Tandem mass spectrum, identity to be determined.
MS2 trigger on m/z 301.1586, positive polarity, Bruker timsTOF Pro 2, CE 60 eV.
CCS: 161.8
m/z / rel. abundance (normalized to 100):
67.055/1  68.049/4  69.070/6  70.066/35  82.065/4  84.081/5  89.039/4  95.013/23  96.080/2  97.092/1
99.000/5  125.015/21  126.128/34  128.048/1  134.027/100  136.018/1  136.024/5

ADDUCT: [M+H]+
FORMULA: C14H24N2O3S
SMILES: CC(C1CC1)N(C(=O)CCN1CCCS1(=O)=O)C1CC1
